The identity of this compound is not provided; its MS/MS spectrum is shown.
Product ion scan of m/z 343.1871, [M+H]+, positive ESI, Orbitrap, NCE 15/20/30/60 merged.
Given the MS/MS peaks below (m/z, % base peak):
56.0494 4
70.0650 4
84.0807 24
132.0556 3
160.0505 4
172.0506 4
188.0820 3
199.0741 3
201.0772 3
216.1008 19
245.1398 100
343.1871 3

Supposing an [M+H]+ ion, M works out to 343.1871 - 1.0073 = 342.1798 Da.
The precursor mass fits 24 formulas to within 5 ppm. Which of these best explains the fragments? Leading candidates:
C17H30N2OS2 -0.4 ppm, 90%
C12H23ClN10 +0.7 ppm, 100%
C17H22N6O2 -1.8 ppm, 100%
C12H22F4N6O +2.0 ppm, 90%
C17H22N6O2 or C12H23ClN10? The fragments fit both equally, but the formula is C17H22N6O2 (-1.8 ppm, RDBE 10).
The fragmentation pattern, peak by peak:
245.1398 C13H17N4O+, loss of C4H6N2O
199.0741 C11H9N3O+, loss of C6H14N3O
172.0506 C9H6N3O+, loss of C8H17N3O
160.0505 C8H6N3O+, loss of C9H17N3O
84.0807 C5H10N+, loss of C12H13N5O2
70.0650 C4H8N+, loss of C13H15N5O2
56.0494 C3H6N+, loss of C14H17N5O2
The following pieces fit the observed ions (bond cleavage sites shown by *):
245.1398 *C(C)N1CCN(c2cccc3[nH]c(=O)[nH]c23)CC1
Solution: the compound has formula C17H22N6O2 and SMILES CCc1noc(C(C)N2CCN(c3cccc4[nH]c(=O)[nH]c34)CC2)n1.
